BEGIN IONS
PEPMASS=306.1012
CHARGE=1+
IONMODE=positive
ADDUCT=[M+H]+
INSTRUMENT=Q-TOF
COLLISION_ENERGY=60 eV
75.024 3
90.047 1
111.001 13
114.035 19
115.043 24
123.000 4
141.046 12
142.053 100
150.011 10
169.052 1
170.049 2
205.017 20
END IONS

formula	C15H16ClN3O2
smiles	COCC1(NC(=O)c2ccn(-c3ccc(Cl)cc3)n2)CC1
